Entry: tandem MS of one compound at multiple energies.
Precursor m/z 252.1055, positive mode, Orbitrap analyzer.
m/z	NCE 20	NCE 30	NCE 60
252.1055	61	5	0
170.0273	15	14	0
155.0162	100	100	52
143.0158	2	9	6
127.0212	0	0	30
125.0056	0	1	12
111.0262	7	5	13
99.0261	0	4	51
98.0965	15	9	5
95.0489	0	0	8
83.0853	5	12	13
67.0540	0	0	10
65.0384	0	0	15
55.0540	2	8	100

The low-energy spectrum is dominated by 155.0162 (C7H7O2S+), the high-energy spectrum by 55.0540 (C4H7+).
Question: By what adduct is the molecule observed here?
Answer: [M+H]+
Question: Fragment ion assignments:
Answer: 170.0273 C7H8NO2S+; 155.0162 C7H7O2S+; 127.0212 C6H7OS+; 125.0056 C6H5OS+; 111.0262 C6H7S+; 99.0261 C5H7S+; 98.0965 C6H12N+; 83.0853 C6H11+
Question: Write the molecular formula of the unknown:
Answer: C13H17NO2S
Question: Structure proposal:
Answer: C1c2sc(C(=O)O)cc2CN1C1CCCCC1
